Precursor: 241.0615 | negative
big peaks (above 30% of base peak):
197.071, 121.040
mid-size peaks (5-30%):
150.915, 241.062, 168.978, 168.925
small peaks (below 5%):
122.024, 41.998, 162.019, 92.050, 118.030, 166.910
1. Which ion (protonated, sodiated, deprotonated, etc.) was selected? [M-H]-
2. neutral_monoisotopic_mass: 242.0691
3. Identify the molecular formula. C13H10N2O3
4. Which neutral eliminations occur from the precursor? CO2 (carbon dioxide) to 197.071
5. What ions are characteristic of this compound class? 41.998 = cyanate
6. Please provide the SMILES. c1cc(NC(=O)c2cccnc2)cc(C(=O)O)c1
7. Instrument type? Orbitrap ID-X
8. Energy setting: NCE 30%
